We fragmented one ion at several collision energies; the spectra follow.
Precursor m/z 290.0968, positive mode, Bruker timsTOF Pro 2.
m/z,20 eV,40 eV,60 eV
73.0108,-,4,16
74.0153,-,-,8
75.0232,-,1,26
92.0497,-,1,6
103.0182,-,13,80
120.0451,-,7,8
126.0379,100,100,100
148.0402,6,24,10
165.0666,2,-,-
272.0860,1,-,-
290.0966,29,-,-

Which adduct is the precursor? [M+H]+
What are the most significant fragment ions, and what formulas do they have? 148.0402 C8H6NO2+; 126.0379 C6H8NS+; 103.0182 C7H3O+; 75.0232 C6H3+
Provide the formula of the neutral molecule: C14H15N3O2S
Resolved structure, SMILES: Cc1csc(CCNC(=O)c2ccc(C(N)=O)cc2)n1
